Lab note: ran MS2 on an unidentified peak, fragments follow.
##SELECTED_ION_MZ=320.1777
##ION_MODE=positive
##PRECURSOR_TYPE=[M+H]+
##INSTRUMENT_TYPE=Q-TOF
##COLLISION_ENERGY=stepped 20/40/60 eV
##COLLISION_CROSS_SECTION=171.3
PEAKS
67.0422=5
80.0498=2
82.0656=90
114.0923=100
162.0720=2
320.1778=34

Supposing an [M+H]+ ion, M works out to 320.1777 - 1.0073 = 319.1704 Da.
Mass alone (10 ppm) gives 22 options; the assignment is C17H22FN3O2, error +2.6 ppm, RDBE 8.
Interpreting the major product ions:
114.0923 C6H12NO+, loss of C11H11FN2O
82.0656 C5H8N+, loss of C12H15FN2O2
67.0422 C4H5N+, loss of C13H18FN2O2
Candidate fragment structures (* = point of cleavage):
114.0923 *C1CC(OC)CN1C
82.0656 *C1CC(*)N(C)C1
Identification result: (2S,4S)-N-[2-(5-fluoro-1H-indol-3-yl)ethyl]-4-methoxy-1-methylpyrrolidine-2-carboxamide (C17H22FN3O2) with SMILES COC1CC(C(=O)NCCc2c[nH]c3ccc(F)cc23)N(C)C1.
